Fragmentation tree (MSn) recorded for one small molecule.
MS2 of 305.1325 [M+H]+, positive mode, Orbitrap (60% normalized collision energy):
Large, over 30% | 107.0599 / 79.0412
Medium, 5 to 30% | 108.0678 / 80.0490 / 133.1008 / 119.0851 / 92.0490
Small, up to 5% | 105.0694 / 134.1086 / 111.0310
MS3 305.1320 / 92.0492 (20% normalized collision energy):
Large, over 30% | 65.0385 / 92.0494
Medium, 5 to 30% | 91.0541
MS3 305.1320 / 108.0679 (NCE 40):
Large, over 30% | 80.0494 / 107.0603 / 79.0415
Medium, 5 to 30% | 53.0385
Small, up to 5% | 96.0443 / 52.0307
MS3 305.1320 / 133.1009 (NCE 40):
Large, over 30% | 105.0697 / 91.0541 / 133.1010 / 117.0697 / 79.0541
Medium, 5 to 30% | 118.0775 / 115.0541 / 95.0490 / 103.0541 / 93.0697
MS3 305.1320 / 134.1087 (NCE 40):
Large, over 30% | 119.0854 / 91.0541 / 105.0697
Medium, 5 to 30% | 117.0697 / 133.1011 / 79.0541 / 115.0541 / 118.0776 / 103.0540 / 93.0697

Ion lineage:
C16H21N2O2S+, minus C10H15NO2S gives C6H6N+
C16H21N2O2S+, minus C10H13O2S gives C6H8N2+
C16H21N2O2S+, minus C6H8N2O2S gives C10H13+
C16H21N2O2S+, minus C6H7N2O2S gives C10H14+
formula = C16H20N2O2S
smiles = Cc1cc(S(=O)(=O)NCc2cccnc2)c(C)c(C)c1C
name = (3-pyridylmethyl)[(2,3,4,5-tetramethylphenyl)sulfonyl]amine
